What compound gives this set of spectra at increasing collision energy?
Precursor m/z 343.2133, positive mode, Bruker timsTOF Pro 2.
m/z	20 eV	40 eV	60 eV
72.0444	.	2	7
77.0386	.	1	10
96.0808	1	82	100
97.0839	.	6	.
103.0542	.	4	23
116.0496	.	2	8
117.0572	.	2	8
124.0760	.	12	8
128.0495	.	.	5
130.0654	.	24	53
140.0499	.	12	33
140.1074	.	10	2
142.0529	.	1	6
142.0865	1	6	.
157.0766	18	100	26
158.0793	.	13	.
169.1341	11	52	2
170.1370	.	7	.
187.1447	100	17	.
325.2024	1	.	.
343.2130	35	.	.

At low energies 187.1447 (C9H19N2O2+) dominates the spectrum; 96.0808 (C6H10N+) does so at high energies.
adduct	[M+H]+
fragments	187.1447 C9H19N2O2+, 169.1341 C9H17N2O+, 157.0766 C10H9N2+, 140.1074 C8H14NO+, 140.0499 C10H6N+, 124.0760 C7H10NO+, 96.0808 C6H10N+
formula	C19H26N4O2
smiles	CN(C)C(=O)CC1(O)CCCN(Cc2c[nH]nc2-c2ccccc2)C1
